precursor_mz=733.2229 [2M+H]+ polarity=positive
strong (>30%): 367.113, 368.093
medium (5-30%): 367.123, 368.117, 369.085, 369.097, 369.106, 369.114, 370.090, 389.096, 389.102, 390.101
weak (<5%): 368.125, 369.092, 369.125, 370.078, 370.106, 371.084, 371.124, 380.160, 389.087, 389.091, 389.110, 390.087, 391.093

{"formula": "C17H22N2O3S2", "precursor_ion": "C34H45N4O6S4+", "instrument": "Bruker timsTOF Pro 2", "collision_energy": "20 eV", "ccs": "258.1"}
